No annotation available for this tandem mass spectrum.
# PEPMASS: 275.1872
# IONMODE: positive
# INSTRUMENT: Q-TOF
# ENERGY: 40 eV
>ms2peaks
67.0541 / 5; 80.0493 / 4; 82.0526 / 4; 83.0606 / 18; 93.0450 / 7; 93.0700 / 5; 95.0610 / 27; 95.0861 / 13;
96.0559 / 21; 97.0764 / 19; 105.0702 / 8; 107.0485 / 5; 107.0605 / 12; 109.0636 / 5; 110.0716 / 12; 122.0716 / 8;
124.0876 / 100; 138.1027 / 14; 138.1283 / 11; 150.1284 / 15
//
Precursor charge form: [M+H]+
What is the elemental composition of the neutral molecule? C15H22N4O
Molecular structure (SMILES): Cn1cc(N2CCN(CC3CC=CCC3)CC2=O)cn1
